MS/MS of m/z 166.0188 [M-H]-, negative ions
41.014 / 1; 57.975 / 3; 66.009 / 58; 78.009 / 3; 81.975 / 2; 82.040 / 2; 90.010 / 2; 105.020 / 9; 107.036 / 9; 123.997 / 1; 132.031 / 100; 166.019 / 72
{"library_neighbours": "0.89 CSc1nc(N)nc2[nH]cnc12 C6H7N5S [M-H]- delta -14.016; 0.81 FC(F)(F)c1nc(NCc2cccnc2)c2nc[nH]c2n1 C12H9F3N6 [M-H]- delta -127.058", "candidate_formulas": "C4H7ClFN3O (-0.5 ppm), C5H5N5S (-2.9 ppm), C6H11Cl2N (-4.7 ppm)", "formula": "C5H5N5S", "smiles": "Nc1nc(S)c2[nH]cnc2n1", "name": "6-Thioguanine", "instrument": "Orbitrap ID-X, MSn scans merged into one pseudo-MS2", "collision_energy": "merged NCE 20/30/40/60"}
